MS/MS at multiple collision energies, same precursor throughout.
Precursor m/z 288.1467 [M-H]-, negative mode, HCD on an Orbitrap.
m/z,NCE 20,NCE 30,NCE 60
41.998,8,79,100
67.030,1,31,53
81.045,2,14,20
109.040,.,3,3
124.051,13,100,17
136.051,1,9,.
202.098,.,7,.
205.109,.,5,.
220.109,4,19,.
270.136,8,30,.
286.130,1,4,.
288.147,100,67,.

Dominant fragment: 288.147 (C14H18N5O2-) at low energy, 41.998 (CNO-) at high energy.
Which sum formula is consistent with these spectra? C14H19N5O2. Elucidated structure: Cc1cc(=O)[nH]c(NC2CC(Cn3cccn3)CC2O)n1. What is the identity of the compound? rac-2-{[(1R,2R)-2-hydroxy-4-[(1H-pyrazol-1-yl)methyl]cyclopentyl]amino}-6-methylpyrimidin-4-ol.
